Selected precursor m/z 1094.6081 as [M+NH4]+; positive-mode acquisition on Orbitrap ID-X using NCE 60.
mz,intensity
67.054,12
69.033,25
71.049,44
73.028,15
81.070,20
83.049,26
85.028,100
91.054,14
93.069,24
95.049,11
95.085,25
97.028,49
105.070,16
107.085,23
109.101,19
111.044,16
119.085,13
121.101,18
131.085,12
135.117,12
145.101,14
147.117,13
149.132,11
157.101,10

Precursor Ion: C53H92NO22+
Fragments: 97.028 C5H5O2+; 85.028 C4H5O2+; 71.049 C4H7O+
Formula: C53H88O22
Rdbe: 10
Class: Prenol lipids / Triterpenoids
Np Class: Terpenoids; Triterpenoids
Smiles: CC1OC(OC2C(OC3COC(OC4CCC5(C)C(CCC6(C)C5CCC57OCC8(CCC(C)(CO)CC85)C(O)CC67C)C4(C)C)C(OC4OC(CO)C(O)C(O)C4O)C3O)OC(CO)C(O)C2O)C(O)C(O)C1O
Name: ardisicrenoside A
Main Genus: Ardisia
